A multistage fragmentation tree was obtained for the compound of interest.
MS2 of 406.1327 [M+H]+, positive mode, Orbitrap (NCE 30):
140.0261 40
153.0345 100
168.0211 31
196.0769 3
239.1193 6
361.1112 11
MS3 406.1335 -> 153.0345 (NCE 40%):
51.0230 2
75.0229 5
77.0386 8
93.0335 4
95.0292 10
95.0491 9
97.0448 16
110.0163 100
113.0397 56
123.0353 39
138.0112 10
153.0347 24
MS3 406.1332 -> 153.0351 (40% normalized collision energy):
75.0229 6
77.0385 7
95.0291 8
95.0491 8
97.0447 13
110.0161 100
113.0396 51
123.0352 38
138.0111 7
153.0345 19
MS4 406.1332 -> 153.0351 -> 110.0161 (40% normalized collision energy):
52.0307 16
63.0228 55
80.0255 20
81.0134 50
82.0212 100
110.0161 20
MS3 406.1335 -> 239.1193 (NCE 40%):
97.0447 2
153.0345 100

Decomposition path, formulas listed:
C20H22ClFN3O3+ -(C12H16ClN3O)-> C8H6FO2+ -(C2H3O)-> C6H3FO+
C20H22ClFN3O3+ -(C8H6ClNO)-> C12H16FN2O2+
1. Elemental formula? C20H21ClFN3O3
2. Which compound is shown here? 2-(4-chlorophenyl)-2-[4-(5-fluoro-2-methoxybenzoyl)piperazin-1-yl]acetamide
3. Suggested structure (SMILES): COc1ccc(F)cc1C(=O)N1CCN(C(C(N)=O)c2ccc(Cl)cc2)CC1
